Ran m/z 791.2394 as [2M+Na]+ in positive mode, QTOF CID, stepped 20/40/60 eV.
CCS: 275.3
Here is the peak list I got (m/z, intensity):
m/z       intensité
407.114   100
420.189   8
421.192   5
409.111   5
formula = C21H21ClN2O3
